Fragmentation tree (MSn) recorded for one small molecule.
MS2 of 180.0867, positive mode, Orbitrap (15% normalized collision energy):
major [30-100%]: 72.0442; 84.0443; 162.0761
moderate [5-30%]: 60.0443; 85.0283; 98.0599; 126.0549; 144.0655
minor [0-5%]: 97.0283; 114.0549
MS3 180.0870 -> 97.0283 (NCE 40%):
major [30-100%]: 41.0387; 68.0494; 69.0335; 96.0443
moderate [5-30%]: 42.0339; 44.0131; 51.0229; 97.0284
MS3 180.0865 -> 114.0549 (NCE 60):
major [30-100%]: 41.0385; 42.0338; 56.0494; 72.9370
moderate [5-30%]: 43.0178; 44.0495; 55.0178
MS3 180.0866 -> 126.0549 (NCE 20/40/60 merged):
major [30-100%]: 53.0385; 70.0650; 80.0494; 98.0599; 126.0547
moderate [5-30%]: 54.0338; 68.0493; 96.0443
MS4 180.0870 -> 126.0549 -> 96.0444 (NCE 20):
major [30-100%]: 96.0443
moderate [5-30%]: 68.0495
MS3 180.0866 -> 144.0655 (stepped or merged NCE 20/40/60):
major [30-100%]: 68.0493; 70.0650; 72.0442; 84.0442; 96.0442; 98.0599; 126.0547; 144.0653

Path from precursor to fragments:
C6H14NO5+ -(CH9NO3)-> C5H5O2+
C6H14NO5+ -(CH6O3)-> C5H8NO2+
C6H14NO5+ -(H6O3)-> C6H8NO2+ -(CH2O)-> C5H6NO+
C6H14NO5+ -(H4O2)-> C6H10NO3+
{"adduct": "[M+H]+", "formula": "C6H13NO5", "smiles": "C(N)(C=O)C(O)C(O)C(O)CO", "name": "(2R,3R,4S,5R)-2-amino-3,4,5,6-tetrahydroxyhexanal"}
